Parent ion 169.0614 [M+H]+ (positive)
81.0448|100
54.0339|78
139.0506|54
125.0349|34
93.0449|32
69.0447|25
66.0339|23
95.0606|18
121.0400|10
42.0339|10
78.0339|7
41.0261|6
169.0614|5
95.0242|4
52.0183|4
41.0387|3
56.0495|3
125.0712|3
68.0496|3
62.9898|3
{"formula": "C7H8N2O3", "neutral_losses": "CH2O (formaldehyde) to 139.0506", "groups": "carboxylic acid, imidazole", "smiles": "O=C(O)c1cnc2n1CCOC2", "instrument": "Orbitrap ID-X", "collision_energy": "NCE 60"}
